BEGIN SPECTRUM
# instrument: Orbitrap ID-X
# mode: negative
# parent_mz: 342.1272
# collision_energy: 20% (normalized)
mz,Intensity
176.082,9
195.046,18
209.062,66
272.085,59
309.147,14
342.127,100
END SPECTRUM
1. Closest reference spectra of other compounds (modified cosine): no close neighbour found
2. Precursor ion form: [M-H]-
3. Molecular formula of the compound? C18H21N3O2S
4. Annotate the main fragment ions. 272.085 C14H14N3OS-
5. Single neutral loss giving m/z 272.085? C4H6O
6. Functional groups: amide; ketone; thioether; benzene ring
7. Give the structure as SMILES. Cc1ccc(C(=O)CSc2ccc(NC(=O)C(C)C)nn2)c(C)c1
